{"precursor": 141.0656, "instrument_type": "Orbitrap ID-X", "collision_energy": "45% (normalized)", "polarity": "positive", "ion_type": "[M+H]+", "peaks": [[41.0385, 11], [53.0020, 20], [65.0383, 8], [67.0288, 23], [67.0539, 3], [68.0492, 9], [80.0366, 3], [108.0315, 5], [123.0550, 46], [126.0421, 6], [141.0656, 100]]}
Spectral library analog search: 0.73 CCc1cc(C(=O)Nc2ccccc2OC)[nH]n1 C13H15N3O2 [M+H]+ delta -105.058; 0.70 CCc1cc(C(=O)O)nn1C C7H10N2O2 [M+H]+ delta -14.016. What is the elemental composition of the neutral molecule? C6H8N2O2. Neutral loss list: CH3 (a methyl radical) to 126.0421, H2O (water) to 123.0550. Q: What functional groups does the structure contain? carboxylic acid, pyrazole. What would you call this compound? 5-ethyl-1H-pyrazole-3-carboxylic Acid. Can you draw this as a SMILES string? CCc1cc(C(=O)O)n[nH]1.
